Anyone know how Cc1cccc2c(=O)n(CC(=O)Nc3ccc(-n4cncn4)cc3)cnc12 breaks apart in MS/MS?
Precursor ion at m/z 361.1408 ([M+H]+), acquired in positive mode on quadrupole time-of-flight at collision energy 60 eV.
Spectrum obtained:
#m/z|intensity|annotation
77.038|3|C6H5+
89.039|12|
91.054|8|
92.050|7|C6H6N+
116.050|63|C8H6N+
118.053|14|C7H6N2+
118.065|5|C8H8N+
119.062|12|C7H7N2+
132.045|6|C8H6NO+
132.057|4|
142.053|4|C9H6N2+
143.061|100|C9H7N2+
144.045|68|C9H6NO+
146.072|21|C8H8N3+
161.071|62|C9H9N2O+
173.081|15|
Ion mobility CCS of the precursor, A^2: 195.1
